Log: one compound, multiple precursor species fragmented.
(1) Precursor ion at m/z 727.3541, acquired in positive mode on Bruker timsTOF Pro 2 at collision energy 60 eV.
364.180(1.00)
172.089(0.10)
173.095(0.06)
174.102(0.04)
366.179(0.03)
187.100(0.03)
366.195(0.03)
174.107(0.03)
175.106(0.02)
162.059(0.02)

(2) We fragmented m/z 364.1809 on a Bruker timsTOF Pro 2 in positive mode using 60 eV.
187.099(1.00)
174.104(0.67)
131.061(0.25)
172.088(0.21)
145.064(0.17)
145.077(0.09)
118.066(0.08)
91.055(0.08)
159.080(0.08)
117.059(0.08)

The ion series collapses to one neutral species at 363.1734 from 727.3541 as [2M+H]+, 363.1736 from 364.1809 as [M+H]+.
FORMULA: C17H25N5O2S
FRAGMENTS: from the [M+H]+ precursor, 187.099 C10H11N4+, 174.104 C10H12N3+, 172.088 C10H10N3+, 117.059 C5H11NS+, 91.055 C7H7+
SMILES: S(=O)(=O)(N1CCCCCC1)N(C)C(C)c1ccc(-n2cncn2)cc1
